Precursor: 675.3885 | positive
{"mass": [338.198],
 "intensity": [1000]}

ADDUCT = [2M+H]+
NEUTRAL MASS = 337.1903
FORMULA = C19H23N5O
FRAGMENTS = 338.198 C19H24N5O+
INSTRUMENT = Bruker timsTOF Pro 2
COLLISION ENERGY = 20 eV
CCS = 271.1
